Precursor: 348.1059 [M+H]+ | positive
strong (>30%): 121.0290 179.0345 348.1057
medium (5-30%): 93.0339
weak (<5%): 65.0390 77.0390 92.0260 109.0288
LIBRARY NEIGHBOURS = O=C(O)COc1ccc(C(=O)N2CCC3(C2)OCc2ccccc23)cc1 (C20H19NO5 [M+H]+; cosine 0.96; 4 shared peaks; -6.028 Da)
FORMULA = C15H16F3NO5
FRAGMENTS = 93.0339 C6H5O+
GROUPS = carboxylic acid, amide, benzene ring, morpholine, trifluoromethyl
SMILES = O=C(O)COc1ccc(C(=O)N2CCOCC2CC(F)(F)F)cc1
INSTRUMENT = Bruker timsTOF Pro 2
COLLISION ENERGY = 20/40/60 eV combined
CCS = 174.4
